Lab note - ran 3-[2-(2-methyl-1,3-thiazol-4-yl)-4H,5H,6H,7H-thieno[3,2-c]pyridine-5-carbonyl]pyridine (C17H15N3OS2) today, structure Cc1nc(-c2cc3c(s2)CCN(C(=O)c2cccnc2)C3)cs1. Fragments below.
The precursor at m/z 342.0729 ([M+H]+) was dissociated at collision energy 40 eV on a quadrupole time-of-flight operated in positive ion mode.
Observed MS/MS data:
+++, >30%	235.037 [C11H11N2S2+] 135.056 [C7H7N2O+] 106.029 [C6H4NO+] 208.025 [C10H10NS2+] 108.045 [C6H6NO+]
++, 5-30%	78.034 [C5H4N+] 107.061 [C6H7N2+] 220.025 [C11H10NS2+] 166.999 80.050 [C5H6N+] 187.045
+, <5%	117.045 [C7H5N2+]
Ion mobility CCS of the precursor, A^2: 170.1
